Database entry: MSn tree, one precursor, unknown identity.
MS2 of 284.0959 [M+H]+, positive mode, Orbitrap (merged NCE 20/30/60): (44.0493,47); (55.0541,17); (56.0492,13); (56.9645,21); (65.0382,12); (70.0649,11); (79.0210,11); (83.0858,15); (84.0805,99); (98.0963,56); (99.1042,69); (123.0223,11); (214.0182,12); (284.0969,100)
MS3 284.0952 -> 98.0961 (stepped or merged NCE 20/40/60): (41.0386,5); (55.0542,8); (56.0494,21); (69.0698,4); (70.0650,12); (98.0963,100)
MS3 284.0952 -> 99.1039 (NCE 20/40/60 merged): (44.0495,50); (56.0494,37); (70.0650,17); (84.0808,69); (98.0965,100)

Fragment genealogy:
C13H18NO4S+ -(C7H6O4S)-> C6H12N+
C13H18NO4S+ -(C7H5O4S)-> C6H13N+
Q: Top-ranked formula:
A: C13H17NO4S
Q: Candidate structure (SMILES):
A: CC1CCCN(S(=O)(=O)c2ccc(C(=O)O)cc2)C1
